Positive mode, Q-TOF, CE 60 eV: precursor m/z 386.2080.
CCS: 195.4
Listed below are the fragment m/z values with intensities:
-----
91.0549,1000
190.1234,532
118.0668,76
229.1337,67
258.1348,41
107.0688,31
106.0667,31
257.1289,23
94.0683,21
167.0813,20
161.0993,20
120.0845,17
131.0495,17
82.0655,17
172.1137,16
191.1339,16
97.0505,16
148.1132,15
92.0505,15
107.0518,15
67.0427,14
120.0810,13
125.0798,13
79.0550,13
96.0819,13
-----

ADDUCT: [M+H]+
FORMULA: C21H27N3O4
SMILES: O=C(C(c1ccccc1)N1CCC(O)CC1)N1CCC(c2cc(O)no2)CC1
